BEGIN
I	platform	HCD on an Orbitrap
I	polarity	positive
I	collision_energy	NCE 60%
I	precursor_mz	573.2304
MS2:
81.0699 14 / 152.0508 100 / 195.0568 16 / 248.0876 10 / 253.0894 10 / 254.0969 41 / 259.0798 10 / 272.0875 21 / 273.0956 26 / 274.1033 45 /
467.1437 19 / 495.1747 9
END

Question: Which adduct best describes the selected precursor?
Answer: [M+H]+
Question: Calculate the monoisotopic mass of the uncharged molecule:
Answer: 572.2235
Question: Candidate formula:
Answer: C32H30F2N4O4
Question: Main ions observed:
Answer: 195.0568 C9H8FN2O2+, 81.0699 C6H9+
Question: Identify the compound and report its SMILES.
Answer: Cc1c(-c2c(F)cc(C(N)=O)c3[nH]c4c(c23)CCC(C(C)(C)O)C4)cccc1-n1c(=O)c2cccc(F)c2n(C)c1=O
